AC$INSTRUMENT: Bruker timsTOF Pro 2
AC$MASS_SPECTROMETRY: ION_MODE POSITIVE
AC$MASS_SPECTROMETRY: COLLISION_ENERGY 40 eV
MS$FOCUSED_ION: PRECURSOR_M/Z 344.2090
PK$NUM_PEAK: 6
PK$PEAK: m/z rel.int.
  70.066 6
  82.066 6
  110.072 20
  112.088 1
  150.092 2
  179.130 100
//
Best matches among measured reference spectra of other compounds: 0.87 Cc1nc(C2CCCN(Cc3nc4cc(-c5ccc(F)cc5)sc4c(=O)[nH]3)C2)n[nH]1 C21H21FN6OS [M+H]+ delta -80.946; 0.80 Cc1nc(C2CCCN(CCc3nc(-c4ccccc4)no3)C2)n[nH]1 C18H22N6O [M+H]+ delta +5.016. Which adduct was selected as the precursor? [M+H]+. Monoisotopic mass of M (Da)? 343.2008. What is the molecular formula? C18H25N5O2. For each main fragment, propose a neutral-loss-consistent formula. 179.130 C9H15N4+, 110.072 C5H8N3+, 82.066 C5H8N+, 70.066 C4H8N+. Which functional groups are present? amide; methoxy; tertiary amine; benzene ring; pyrrolidine. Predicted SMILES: CCc1nc(CN2CCCC2C(=O)Nc2cc(C)ccc2OC)n[nH]1.
